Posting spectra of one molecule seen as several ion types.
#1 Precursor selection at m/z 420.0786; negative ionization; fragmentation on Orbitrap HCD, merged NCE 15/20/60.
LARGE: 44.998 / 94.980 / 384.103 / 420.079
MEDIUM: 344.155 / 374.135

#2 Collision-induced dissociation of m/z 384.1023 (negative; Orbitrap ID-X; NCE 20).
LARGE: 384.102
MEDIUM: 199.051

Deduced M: 385.1092 from 420.0786 as [M+Cl]-, 385.1096 from 384.1023 as [M-H]-.
{"formula": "C19H19N3O4S", "fragments": "from the [M-H]- precursor, 199.051 C11H7N2O2-", "smiles": "CN(C)S(=O)(=O)c1ccc(C(=O)NCc2ccnc(-c3ccco3)c2)cc1", "name": "4-(dimethylsulfamoyl)-N-{[2-(furan-2-yl)pyridin-4-yl]methyl}benzamide"}
